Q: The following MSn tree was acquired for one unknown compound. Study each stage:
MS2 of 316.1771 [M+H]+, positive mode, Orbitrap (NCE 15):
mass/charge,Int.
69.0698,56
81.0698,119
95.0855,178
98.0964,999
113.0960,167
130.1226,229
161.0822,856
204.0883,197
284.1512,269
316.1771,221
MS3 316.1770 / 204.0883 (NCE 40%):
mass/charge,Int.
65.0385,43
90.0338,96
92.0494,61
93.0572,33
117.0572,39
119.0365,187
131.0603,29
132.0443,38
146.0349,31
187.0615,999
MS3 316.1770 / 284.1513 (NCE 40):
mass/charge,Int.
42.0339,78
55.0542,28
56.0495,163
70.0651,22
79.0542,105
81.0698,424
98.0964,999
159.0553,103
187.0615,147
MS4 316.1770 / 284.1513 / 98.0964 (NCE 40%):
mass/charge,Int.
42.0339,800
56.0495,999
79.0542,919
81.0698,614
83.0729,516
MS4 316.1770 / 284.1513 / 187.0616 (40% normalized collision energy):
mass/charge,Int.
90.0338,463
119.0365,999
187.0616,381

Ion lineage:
C16H22N5O2+, minus C7H12O gives C9H10N5O+
C16H22N5O2+, minus CH4O gives C15H18N5O+, minus C9H6N4O gives C6H12N+
C16H22N5O2+, minus CH4O gives C15H18N5O+, minus C6H11N gives C9H7N4O+
Question: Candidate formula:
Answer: C16H21N5O2
Question: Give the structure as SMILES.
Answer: COCCC1(CNC(=O)Nc2cccc(-n3ccnn3)c2)CC1
